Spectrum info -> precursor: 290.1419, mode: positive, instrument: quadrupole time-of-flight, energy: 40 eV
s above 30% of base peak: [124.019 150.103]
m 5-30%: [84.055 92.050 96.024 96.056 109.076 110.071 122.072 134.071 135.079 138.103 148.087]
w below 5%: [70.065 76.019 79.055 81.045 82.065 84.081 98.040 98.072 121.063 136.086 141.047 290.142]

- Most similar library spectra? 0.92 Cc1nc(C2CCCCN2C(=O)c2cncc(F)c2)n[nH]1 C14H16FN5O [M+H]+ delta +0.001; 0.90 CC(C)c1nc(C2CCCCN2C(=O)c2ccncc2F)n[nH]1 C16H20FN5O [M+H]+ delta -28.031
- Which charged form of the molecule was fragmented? [M+H]+
- Formulas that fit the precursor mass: C14H16FN5O (+2.5 ppm), C12H21FN3O2P (-3.2 ppm), C10H21F2NO6 (+3.2 ppm), C14H24FNS2 (+4.2 ppm), C9H19N7O2S (+8.7 ppm); 20 CHNOPSFCl formulas within 10 ppm
- Molecular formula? C14H16FN5O
- Main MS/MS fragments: 150.103 C8H12N3+, 124.019 C6H3FNO+, 96.024 C5H3FN+
- Functional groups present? amide; pyridine; piperidine; aryl fluoride
- What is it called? 3-fluoro-4-[2-(5-methyl-1H-1,2,4-triazol-3-yl)piperidine-1-carbonyl]pyridine
- Identify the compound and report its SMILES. [nH]1nc(C2CCCCN2C(=O)c2ccncc2F)nc1C
